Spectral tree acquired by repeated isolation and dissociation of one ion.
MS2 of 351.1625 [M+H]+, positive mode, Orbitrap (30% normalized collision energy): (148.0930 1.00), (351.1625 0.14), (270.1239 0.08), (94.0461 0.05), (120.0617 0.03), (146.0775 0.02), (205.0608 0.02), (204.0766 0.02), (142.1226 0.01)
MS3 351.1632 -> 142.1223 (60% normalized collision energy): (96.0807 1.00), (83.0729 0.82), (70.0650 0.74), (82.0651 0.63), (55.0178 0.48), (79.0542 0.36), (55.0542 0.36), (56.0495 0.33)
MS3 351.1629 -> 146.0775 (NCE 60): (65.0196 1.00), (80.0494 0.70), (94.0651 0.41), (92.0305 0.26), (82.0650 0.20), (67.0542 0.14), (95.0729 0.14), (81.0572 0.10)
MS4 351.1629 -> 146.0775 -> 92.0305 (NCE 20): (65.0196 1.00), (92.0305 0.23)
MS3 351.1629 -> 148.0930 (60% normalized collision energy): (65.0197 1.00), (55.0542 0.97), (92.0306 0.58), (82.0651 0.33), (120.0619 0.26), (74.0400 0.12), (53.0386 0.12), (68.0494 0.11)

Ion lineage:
C17H21F2N4O2+ -(C10H11N3O2)-> C7H10F2N+ -(C4H6)-> C3H4F2N+
C17H21F2N4O2+ -(C10H9N3O2)-> C7H12F2N+
What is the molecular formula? C17H20F2N4O2. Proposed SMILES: Cc1cc(-c2nc(C(=O)NC3CCN(CC(F)F)CC3)co2)ccn1.
